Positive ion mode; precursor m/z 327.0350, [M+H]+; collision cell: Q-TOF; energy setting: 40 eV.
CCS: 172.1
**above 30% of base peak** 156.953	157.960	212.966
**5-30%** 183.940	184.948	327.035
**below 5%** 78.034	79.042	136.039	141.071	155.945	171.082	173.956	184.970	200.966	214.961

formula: C13H15BrN2O3
fragments: 212.966 C7H6BrN2O+; 200.966 C6H6BrN2O+; 184.970 C6H6BrN2+; 184.948 C6H4BrNO+; 183.940 C6H3BrNO+; 157.960 C5H5BrN+; 156.953 C5H4BrN+; 79.042 C5H5N+
smiles: O=C(NCC(CC1CC1)C(=O)O)c1ccncc1Br
name: 3-[(3-bromopyridin-4-yl)formamido]-2-(cyclopropylmethyl)propanoic acid
